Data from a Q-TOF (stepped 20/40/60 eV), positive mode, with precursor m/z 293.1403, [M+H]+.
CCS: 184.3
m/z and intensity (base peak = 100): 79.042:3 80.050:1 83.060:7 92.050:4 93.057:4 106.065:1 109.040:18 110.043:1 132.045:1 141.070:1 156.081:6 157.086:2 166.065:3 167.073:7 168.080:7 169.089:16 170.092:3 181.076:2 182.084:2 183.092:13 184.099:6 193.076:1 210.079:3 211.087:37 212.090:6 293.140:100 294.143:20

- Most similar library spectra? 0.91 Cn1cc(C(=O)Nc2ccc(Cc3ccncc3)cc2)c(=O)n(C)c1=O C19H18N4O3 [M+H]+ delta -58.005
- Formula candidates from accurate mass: C17H16N4O (+2.1 ppm), C17H24S2 (+3.7 ppm), C9H20F4N4S (-5.0 ppm), C12H16F4N4 (+6.6 ppm); 25 CHNOPSFCl formulas within 10 ppm
- Give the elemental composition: C17H16N4O
- Major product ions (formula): 211.087 C13H11N2O+; 183.092 C12H11N2+; 169.089 C12H11N+; 168.080 C12H10N+; 109.040 C5H5N2O+
- Rings/DBs: 12
- 2D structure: Cn1nccc1C(=O)Nc1ccc(Cc2ccncc2)cc1
